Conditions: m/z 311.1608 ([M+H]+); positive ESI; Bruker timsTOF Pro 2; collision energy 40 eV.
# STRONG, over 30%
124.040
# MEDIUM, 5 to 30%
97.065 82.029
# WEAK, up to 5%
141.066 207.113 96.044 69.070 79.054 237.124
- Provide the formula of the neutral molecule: C15H22N2O5
- Enter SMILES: CCOC(=O)C(NC(=O)c1nc(C)oc1C)C1CCOCC1
